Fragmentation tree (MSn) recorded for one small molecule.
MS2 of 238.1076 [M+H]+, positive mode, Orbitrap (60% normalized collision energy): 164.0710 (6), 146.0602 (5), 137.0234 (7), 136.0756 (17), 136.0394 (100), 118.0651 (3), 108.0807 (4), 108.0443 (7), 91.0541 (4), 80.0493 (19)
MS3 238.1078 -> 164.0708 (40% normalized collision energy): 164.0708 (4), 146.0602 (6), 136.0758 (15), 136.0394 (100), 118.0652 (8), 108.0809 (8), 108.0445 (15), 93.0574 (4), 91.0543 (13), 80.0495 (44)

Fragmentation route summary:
C12H16NO4+ -(C3H6O2)-> C9H10NO2+
Formula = C12H15NO4
Class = Benzene and substituted derivatives / Benzoic acids and derivatives
Smiles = CCOc1cc(NC(C)=O)ccc1C(=O)OC
Name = Ethopabate
